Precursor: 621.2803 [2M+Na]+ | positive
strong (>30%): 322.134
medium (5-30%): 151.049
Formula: C14H19F2N3O2
Precursor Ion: C28H38F4N6NaO4+
Fragments: 151.049 C5H8N2NaO2+
Smiles: CC(c1cc(F)ccc1F)N(C)C(=O)NCC(=O)N(C)C
Instrument: Bruker timsTOF Pro 2
Collision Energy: stepped 20/40/60 eV
Ccs: 235.5
